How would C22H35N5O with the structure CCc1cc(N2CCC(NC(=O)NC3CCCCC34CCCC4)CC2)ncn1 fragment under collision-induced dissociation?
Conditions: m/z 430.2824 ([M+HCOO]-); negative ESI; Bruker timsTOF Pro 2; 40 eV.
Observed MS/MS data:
122.073 -> I=27 [C6H8N3-] | 162.067 -> I=8 | 205.146 -> I=100 [C11H17N4-] | 384.276 -> I=27 [C22H34N5O-]
